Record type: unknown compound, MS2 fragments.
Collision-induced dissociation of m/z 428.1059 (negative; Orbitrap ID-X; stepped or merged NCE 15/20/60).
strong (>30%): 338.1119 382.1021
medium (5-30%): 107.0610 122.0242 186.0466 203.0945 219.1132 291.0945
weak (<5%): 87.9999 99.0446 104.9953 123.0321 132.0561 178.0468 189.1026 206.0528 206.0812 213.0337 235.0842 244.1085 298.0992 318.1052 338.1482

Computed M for [M+HCOO]-: 428.1059 - 44.9982 = 383.1077
Candidates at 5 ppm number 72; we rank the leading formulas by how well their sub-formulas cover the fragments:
C17H16F3N3O4 -4.2 ppm, 99%
C20H15F2N3O3 -1.2 ppm, 87%
C11H17F3N7O3P -1.5 ppm, 87%
Fragments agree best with C17H16F3N3O4, which has 10 rings plus double bonds and a -4.2 ppm error.
My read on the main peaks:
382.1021 C17H15F3N3O4-, loss of formic acid from the adduct (CH2O2)
338.1119 C16H15F3N3O2-, loss of C2H2O4
298.0992 C16H13FN3O2-, loss of C2H4F2O4
203.0945 C12H13NO2-, loss of C6H4F3N2O4
The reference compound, O=C(O)c1cnn(-c2cccc(NC(=O)C3CCCOC3)c2)c1C(F)(F)F, has the formula C17H16F3N3O4.
